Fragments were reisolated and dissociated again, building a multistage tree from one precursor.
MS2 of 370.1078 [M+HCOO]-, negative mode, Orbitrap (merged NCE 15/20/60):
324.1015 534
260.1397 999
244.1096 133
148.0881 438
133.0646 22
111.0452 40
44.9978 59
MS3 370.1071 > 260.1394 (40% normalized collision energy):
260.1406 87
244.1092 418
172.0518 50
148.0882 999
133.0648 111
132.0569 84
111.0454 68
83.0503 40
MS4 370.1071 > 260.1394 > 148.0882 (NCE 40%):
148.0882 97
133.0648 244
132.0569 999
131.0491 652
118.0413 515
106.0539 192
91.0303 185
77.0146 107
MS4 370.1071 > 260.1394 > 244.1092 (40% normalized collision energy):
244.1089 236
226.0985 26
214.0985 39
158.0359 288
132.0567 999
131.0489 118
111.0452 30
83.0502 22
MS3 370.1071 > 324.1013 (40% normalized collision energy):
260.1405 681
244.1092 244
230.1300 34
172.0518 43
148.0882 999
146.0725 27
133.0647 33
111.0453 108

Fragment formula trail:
C15H20N3O6S- -(CH2O4S)-> C14H18N3O2- -(C6H8O2)-> C8H10N3-
C15H20N3O6S- -(CH2O4S)-> C14H18N3O2- -(CH4)-> C13H14N3O2-
C15H20N3O6S- -(CH2O2)-> C14H18N3O4S-
Formula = C14H19N3O4S
Smiles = N1(C)c2ccc(NC(=O)C3CCOCC3)cc2N(C)S1(=O)=O
